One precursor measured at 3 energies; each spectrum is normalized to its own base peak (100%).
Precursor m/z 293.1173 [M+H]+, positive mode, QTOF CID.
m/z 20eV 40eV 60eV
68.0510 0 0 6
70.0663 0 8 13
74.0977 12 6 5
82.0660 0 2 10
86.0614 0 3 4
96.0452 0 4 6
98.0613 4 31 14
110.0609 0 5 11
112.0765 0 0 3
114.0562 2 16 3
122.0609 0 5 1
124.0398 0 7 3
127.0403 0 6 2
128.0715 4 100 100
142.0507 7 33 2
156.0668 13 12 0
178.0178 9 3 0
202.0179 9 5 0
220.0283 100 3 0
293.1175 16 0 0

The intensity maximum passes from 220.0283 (C7H10NO5S+) at low energy to 128.0715 (C6H10NO2+) at high energy.
Main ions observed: 220.0283 C7H10NO5S+, 156.0668 C7H10NO3+, 142.0507 C6H8NO3+, 128.0715 C6H10NO2+, 114.0562 C5H8NO2+, 110.0609 C6H8NO+, 98.0613 C5H8NO+, 74.0977 C4H12N+
Identify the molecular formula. C11H20N2O5S
Write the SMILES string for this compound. C(C(=O)N1CCC(C(=O)O)C1)S(=O)(=O)N(CC)CC
